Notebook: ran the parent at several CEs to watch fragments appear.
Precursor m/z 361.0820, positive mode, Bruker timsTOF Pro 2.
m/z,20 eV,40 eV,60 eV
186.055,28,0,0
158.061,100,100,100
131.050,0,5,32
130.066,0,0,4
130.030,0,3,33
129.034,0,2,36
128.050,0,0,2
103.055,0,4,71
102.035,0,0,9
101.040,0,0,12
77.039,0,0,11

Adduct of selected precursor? [M+H]+. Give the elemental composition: C18H14F2N2O2S. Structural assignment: C=C1c2ccccc2C(=O)N1CC(=O)Nc1ccc(SC(F)F)cc1.
